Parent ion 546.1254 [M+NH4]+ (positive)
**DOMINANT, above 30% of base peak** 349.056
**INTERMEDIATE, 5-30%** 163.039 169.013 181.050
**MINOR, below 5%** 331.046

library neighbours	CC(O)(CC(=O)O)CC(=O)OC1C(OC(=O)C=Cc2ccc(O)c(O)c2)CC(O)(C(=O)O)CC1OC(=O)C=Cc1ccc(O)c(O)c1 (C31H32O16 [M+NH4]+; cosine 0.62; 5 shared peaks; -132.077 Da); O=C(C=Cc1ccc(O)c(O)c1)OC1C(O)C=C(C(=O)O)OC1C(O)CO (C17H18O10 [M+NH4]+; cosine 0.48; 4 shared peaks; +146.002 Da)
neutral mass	528.0904
candidate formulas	C25H20O13 (+2.2 ppm), C22H24Cl2FN4O4P (+3.7 ppm), C20H20ClF2N6O5P (+5.0 ppm); 347 CHNOPSFCl formulas within 5 ppm
formula	C25H20O13
class	Tetracarboxylic acids and derivatives
np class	Shikimates and Phenylpropanoids; Phenylpropanoids (C6-C3)
groups	carboxylic acid, ester, phenol, benzene ring
smiles	O=C(C=Cc1ccc(O)c(O)c1)OC1C=C(C(=O)O)OC(C(=O)O)C1OC(=O)C=Cc1ccc(O)c(O)c1
name	(2S,3R,4R)-3,4-bis[[(E)-3-(3,4-dihydroxyphenyl)prop-2-enoyl]oxy]-3,4-dihydro-2H-pyran-2,6-dicarboxylic acid
instrument	Orbitrap ID-X
collision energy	NCE 15
